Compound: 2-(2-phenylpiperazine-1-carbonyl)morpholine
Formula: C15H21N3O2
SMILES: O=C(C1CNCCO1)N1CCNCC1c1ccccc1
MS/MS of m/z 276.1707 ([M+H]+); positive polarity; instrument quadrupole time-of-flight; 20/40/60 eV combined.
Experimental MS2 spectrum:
# Faint [below 5%]
72.045 [C3H6NO+]	191.118 [C11H15N2O+]	155.082 [C7H11N2O2+]	163.123 [C10H15N2+]	146.097 [C10H12N+]	91.055 [C7H7+]	100.076 [C5H10NO+]	203.118 [C12H15N2O+]
# Moderate [5-30%]
102.055 [C4H8NO2+]	128.070 [C6H10NO2+]	258.161 [C15H20N3O+]	120.081 [C8H10N+]	105.070 [C8H9+]
# Intense [above 30% of base peak]
276.171 [C15H22N3O2+]	157.098 [C7H13N2O2+]	86.061 [C4H8NO+]
CCS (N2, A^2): 167.6
